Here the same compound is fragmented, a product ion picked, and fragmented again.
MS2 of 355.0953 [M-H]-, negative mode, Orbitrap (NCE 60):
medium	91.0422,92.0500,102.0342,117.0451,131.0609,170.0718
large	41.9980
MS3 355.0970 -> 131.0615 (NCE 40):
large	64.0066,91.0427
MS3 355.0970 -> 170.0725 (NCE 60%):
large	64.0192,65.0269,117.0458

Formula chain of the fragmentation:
C18H16ClN4O2- -(C8H8ClNO2)-> C10H8N3-
Question: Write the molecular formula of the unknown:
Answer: C18H17ClN4O2
Question: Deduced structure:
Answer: COc1cc(Cl)cc(C(=O)NCCc2cnn(-c3ccccc3)n2)c1
